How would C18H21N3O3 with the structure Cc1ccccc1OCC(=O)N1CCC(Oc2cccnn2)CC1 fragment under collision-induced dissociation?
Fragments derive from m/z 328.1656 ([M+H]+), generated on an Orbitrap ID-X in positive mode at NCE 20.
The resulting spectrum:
strong (>30%): 232.1332 [C14H18NO2+]
medium (5-30%): 204.1382 [C13H18NO+] 190.0861 [C11H12NO2+] 178.0862 [C10H12NO2+] 162.0912 [C10H12NO+] 149.0596 [C9H9O2+] 125.0834 [C7H11NO+] 121.0647 [C8H9O+] 84.0806 [C5H10N+]
weak (<5%): 97.0395 [C4H5N2O+] 96.0806 [C6H10N+]
